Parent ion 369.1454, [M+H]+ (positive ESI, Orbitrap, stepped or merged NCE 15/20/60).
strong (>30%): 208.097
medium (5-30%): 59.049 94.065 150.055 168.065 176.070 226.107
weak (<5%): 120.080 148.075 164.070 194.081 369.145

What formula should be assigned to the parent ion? C20H21N2O5+. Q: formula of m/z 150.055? C8H8NO2+. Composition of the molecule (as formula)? C20H20N2O5. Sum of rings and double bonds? 12. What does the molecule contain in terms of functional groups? amide; methoxy; benzene ring; pyridine. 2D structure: COCCn1c(C)cc(C)c(C(=O)Nc2ccc3occc(=O)c3c2)c1=O.
